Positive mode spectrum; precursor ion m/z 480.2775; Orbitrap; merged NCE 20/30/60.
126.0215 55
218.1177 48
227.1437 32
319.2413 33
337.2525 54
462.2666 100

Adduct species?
[M+H-2H2O]+
Anyone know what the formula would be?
C26H45NO7S
Annotated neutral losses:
H2O (water) to 462.2666
Functional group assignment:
amide, alcohol, sulfonic acid, steroid-type tetracycle
SMILES:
CC(CCC(=O)NCCS(=O)(=O)O)C1CCC2C3C(O)CC4CC(O)CCC4(C)C3CC(O)C12C
Compound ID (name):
Taurocholic acid
Dominant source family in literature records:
Hominidae
